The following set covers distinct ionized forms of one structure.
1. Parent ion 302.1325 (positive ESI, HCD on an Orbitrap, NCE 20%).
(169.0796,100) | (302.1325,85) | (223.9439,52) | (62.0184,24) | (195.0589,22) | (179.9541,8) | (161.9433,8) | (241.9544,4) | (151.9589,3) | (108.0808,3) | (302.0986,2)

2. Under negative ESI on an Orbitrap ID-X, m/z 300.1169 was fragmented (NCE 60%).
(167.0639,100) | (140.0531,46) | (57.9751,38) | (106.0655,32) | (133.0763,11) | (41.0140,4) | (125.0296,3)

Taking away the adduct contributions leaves 301.1252 from 302.1325 as [M+H]+, 301.1242 from 300.1169 as [M-H]-.
Question: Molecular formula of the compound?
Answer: C16H19N3OS
Question: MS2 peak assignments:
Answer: from the [M-H]- precursor, 167.0639 C8H11N2S-; 140.0531 C7H10NS-; 133.0763 C8H9N2-; 106.0655 C7H8N-; 41.0140 CHN2-
Question: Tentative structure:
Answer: Cc1ccc(NC(=O)Nc2nc3c(s2)CC(C)CC3)cc1
Question: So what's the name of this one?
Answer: 1-(4-methylphenyl)-3-(6-methyl-4,5,6,7-tetrahydro-1,3-benzothiazol-2-yl)urea
